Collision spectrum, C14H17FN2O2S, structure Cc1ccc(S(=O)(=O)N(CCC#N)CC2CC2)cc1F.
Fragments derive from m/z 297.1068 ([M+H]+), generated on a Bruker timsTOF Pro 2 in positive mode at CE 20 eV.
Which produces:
intense [>30%]: [96.081 108.081 173.007 202.034 297.107]
moderate [5-30%]: [109.045]
faint [<5%]: [106.066 243.060]
